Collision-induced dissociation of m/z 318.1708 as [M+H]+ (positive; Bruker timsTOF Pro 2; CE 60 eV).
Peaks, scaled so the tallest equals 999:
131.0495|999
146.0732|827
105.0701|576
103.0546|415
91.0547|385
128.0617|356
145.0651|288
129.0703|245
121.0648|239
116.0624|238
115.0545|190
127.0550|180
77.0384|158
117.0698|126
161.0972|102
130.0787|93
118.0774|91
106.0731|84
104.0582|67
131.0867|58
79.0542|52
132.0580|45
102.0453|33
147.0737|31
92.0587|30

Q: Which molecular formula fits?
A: C18H23NO4
Q: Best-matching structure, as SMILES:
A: COc1cc(C2(C(=O)N3CCCC(C(=O)O)C3)CC2)ccc1C
